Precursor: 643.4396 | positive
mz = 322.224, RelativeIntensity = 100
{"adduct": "[2M+H]+", "formula": "C16H27N5O2", "precursor_ion": "C32H55N10O4+", "fragments": "322.224 C16H28N5O2+", "instrument": "Bruker timsTOF Pro 2", "collision_energy": "20 eV", "ccs": "257.8"}
